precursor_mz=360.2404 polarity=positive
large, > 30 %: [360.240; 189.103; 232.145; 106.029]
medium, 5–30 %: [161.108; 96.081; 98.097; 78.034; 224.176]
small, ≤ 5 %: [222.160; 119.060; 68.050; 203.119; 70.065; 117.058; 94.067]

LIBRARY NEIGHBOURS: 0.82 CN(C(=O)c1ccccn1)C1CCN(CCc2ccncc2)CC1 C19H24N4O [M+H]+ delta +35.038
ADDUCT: [M+H]+
FORMULA: C19H29N5O2
NAME: N-methyl-N-{1-[2-(4-methylpiperazin-1-yl)-2-oxoethyl]piperidin-4-yl}pyridine-4-carboxamide
SMILES: CN1CCN(C(=O)CN2CCC(N(C)C(=O)c3ccncc3)CC2)CC1
INSTRUMENT: Bruker timsTOF Pro 2
COLLISION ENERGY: 20/40/60 eV combined
CCS: 196.2
